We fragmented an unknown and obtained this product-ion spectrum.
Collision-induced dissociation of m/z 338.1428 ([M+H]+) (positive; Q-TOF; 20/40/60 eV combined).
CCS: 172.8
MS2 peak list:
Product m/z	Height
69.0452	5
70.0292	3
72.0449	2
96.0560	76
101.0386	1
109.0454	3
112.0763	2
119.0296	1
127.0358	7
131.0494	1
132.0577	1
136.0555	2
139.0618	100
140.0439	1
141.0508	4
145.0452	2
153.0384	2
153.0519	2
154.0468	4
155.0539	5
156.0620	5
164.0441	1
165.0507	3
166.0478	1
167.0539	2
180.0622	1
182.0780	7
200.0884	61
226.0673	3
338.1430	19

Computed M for [M+H]+: 338.1428 - 1.0073 = 337.1355
Taking C15H17F2N5O2 from the 50 candidates at 10 ppm (+1.5 ppm error, RDBE 9).
Product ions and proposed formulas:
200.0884 C10H12F2NO+, loss of C5H6N4O
182.0780 C10H10F2N+, loss of C5H8N4O2
139.0618 C5H7N4O+, loss of C10H11F2NO
127.0358 C7H5F2+, loss of C8H13N5O2
96.0560 C4H6N3+, loss of C11H12F2N2O2
Proposed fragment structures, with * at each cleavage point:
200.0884 *N1CCOC(c2ccc(F)c(F)c2)C1
139.0618 *C(=O)NCc1ncn(C)n1
127.0358 *C(*)c1ccc(F)c(F)c1
96.0560 *Cc1ncn(C)n1
Candidate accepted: Cn1cnc(CNC(=O)N2CCOC(c3ccc(F)c(F)c3)C2)n1, C15H17F2N5O2.
